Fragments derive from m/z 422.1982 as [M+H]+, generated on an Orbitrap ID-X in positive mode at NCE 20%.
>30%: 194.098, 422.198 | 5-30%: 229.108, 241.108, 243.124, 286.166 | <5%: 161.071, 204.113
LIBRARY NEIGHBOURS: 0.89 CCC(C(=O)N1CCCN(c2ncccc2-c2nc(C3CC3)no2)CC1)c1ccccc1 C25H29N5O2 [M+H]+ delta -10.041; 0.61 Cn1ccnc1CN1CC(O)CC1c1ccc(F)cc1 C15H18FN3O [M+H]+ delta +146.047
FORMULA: C23H24FN5O2
PRECURSOR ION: C23H25FN5O2+
GROUPS: amide; benzene ring; pyridine; aryl fluoride
SMILES: c1(F)ccc(CC(=O)N2CCCN(c3ncccc3-c3nc(C4CC4)no3)CC2)cc1
NAME: 1-{4-[3-(3-CYCLOPROPYL-1,2,4-OXADIAZOL-5-YL)PYRIDIN-2-YL]-1,4-DIAZEPAN-1-YL}-2-(4-FLUOROPHENYL)ETHAN-1-ONE
